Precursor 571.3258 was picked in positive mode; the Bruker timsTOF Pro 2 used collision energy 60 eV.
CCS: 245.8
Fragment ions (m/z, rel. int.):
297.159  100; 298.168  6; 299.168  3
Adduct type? [2M+Na]+. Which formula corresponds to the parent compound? C16H22N2O2. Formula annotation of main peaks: 297.159 C16H22N2NaO2+. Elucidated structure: CC(C)(C)C(=O)NCC(=O)Nc1ccc2c(c1)CCC2.
